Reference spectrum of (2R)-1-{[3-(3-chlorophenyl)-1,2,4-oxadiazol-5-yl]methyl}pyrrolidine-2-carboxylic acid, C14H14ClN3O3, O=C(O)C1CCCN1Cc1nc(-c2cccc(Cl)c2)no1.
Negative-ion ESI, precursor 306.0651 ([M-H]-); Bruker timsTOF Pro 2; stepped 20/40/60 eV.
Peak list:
over 30%: 125.072 / 262.075 [C13H13ClN3O-]. 5 to 30%: 82.018 / 97.040 / 113.072 / 123.057 [C6H7N2O-] / 126.056 [C6H8NO2-] / 141.066 / 141.070 / 306.064 [C14H13ClN3O3-]. up to 5%: 177.028 / 192.011.
Collision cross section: 180.7
